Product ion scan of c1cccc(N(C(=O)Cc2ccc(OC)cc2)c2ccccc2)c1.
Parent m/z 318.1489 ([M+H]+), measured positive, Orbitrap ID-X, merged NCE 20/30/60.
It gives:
Large: 92.0490	121.0645	170.0962	318.1484 | Small: 65.0382	91.0538	95.0487
